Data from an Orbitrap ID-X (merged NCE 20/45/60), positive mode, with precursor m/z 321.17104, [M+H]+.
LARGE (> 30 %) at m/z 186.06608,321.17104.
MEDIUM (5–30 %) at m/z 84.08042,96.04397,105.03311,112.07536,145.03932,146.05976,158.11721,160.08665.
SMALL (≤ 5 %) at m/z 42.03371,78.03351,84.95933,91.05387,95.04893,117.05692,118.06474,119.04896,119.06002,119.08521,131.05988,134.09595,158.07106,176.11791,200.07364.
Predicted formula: C19H20N4O. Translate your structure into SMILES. c1cccnc1-n1ncc(C(=O)Nc2c(C)cc(C)cc2C)c1C.
